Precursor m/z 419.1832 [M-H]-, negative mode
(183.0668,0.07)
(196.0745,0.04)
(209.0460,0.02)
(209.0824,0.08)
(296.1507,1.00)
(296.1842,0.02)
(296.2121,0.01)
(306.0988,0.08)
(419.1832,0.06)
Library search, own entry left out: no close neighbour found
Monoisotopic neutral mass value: 420.1910
Formulas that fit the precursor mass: C22H24N6O3 (-1.2 ppm), C12H30FN6O7P (+1.7 ppm), C21H28N2O7 (+2.0 ppm), C15H29F4N4O3P (-2.1 ppm); 75 CHNOPSFCl formulas within 5 ppm
What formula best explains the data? C22H24N6O3
Which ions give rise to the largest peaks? 306.0988 C16H12N5O2-, 296.1507 C16H18N5O-, 209.0824 C12H9N4-
Candidate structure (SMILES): Nc1c(C(=O)NCc2ccco2)c2nc3ccccc3nc2n1CCN1CCOCC1
Instrument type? Orbitrap ID-X
Collision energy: NCE 45
